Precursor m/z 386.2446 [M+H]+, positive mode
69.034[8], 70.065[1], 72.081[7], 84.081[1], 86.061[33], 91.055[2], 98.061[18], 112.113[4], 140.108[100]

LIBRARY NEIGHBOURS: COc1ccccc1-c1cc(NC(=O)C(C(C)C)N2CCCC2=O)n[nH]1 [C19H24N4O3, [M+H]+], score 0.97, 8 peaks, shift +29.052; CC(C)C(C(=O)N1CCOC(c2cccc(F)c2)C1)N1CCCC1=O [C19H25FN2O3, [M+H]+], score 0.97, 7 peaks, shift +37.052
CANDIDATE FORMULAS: C13H33FN7O3P (+1.7 ppm), C22H31N3O3 (+2.0 ppm), C20H36NO4P (-2.3 ppm), C14H35N5O5S (+3.7 ppm), C22H31F4N (-5.0 ppm); 44 CHNOPSFCl formulas within 10 ppm
FORMULA: C22H31N3O3
FRAGMENTS: 140.108 C8H14NO+, 112.113 C7H14N+, 98.061 C5H8NO+, 86.061 C4H8NO+, 72.081 C4H10N+, 69.034 C4H5O+
SMILES: Cc1ccccc1C(=O)NC1CCN(C(=O)C(C(C)C)N2CCCC2=O)CC1
INSTRUMENT: Bruker timsTOF Pro 2
COLLISION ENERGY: 60 eV
CCS: 188.9
